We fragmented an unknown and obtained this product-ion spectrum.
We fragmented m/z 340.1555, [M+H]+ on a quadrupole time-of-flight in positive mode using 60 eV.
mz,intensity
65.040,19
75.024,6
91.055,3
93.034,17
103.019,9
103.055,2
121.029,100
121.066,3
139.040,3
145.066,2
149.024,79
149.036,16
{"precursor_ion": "C20H22NO4+", "fragments": "149.024 C8H5O3+; 121.029 C7H5O2+; 103.019 C7H3O+; 93.034 C6H5O+; 65.040 C5H5+", "diagnostic_ions": "91.055 = benzyl/tropylium", "formula": "C20H21NO4", "smiles": "COc1cccc(C2CCN(C(=O)c3ccc(C(=O)O)cc3)CC2)c1", "name": "4-[4-(3-methoxyphenyl)piperidine-1-carbonyl]benzoic acid"}
